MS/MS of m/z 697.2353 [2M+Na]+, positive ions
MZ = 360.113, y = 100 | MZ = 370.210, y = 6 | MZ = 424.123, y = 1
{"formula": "C19H16FN3O2", "rdbe": "13", "instrument": "Bruker timsTOF Pro 2", "collision_energy": "stepped 20/40/60 eV", "ccs": "264.8"}
